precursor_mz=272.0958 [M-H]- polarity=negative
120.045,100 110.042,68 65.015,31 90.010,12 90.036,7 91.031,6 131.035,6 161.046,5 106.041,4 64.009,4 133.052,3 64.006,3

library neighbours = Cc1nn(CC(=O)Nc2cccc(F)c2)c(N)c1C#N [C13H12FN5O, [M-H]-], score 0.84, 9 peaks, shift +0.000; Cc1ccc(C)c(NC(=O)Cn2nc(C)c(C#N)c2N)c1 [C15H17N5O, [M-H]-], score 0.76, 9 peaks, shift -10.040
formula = C13H12FN5O
name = 2-(5-amino-4-cyano-3-methyl-1H-pyrazol-1-yl)-N-(4-fluorophenyl)acetamide
smiles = Cc1nn(CC(=O)Nc2ccc(F)cc2)c(N)c1C#N
instrument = Bruker timsTOF Pro 2
collision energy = 60 eV
ccs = 162.5
